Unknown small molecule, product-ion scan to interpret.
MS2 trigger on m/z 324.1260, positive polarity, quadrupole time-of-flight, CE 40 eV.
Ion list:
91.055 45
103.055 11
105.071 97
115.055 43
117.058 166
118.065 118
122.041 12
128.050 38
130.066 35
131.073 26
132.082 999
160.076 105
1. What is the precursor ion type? [M+H]+
2. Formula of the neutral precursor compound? C17H14FN5O
3. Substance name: 1-(2,3-dihydro-1H-indol-1-yl)-2-[5-(3-fluorophenyl)-2H-1,2,3,4-tetrazol-2-yl]ethan-1-one
4. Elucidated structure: O=C(Cn1nnc(-c2cccc(F)c2)n1)N1CCc2ccccc21
